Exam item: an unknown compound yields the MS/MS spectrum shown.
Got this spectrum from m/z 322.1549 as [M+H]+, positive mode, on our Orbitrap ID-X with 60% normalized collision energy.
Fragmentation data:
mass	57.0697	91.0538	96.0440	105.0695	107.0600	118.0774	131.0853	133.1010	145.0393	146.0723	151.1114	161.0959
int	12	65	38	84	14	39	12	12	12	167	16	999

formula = C19H19N3O2
rdbe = 12
groups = amide, benzene ring, pyridine
smiles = CC(C)(C)c1ccc(C(=O)Nc2cc(-c3ccccn3)no2)cc1
name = 4-TERT-BUTYL-N-[3-(PYRIDIN-2-YL)-1,2-OXAZOL-5-YL]BENZAMIDE
